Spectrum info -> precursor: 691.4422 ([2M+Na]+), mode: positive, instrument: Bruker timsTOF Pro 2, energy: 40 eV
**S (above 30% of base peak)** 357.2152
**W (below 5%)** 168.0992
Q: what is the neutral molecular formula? C19H30N2O3. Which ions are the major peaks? 357.2152 C19H30N2NaO3+. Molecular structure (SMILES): N1(C(=O)NCC(C)(C)Cc2ccccc2)CCOCC1CC(C)O. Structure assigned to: N-(2,2-dimethyl-3-phenylpropyl)-3-(2-hydroxypropyl)morpholine-4-carboxamide.
